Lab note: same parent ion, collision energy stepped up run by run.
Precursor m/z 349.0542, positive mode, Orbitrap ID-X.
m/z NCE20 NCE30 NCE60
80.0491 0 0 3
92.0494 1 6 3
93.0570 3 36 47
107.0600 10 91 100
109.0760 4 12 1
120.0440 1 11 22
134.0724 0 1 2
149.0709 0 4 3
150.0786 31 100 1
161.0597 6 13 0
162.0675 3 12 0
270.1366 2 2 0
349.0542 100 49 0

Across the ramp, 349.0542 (C16H18BrN2O2+) is the base peak at the low end and 107.0600 (C6H7N2+) at the high end.
1. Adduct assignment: [M+H]+
2. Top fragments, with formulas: 162.0675 C10H10O2+; 161.0597 C10H9O2+; 150.0786 C8H10N2O+; 120.0440 C7H6NO+; 109.0760 C6H9N2+; 107.0600 C6H7N2+; 93.0570 C6H7N+
3. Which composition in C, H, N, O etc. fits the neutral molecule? C16H17BrN2O2
4. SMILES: Cc1cc(C)c(OCC(=O)NCc2cccnc2)c(Br)c1
5. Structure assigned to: 2-(2-bromo-4,6-dimethylphenoxy)-N-(pyridin-3-ylmethyl)acetamide
